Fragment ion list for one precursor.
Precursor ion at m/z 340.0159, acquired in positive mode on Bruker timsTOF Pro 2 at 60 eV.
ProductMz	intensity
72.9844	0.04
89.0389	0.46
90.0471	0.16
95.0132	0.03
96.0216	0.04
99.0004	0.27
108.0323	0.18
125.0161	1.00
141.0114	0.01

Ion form [M+H]+; neutral M computed as 340.0159 - 1.0073 = 339.0086.
Candidate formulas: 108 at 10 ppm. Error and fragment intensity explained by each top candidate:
C13H10ClN3O4S +1.7 ppm, 100%
C14H6ClN7S -2.3 ppm, 100%
C11H9N5O4S2 -2.9 ppm, 100%
On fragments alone C13H10ClN3O4S and C14H6ClN7S are a draw. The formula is C13H10ClN3O4S (+1.7 ppm, RDBE 10).
Formulas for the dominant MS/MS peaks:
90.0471 C7H6+, loss of C6H5ClN3O4S
89.0389 C7H5+, loss of C6H6ClN3O4S
Substructure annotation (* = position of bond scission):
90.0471 *c1cccc(*)c1C
89.0389 *c1cccc(*)c1C
Final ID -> n1nc(NS(=O)(=O)c2cccc(Cl)c2C)oc1-c1ccco1 | C13H10ClN3O4S
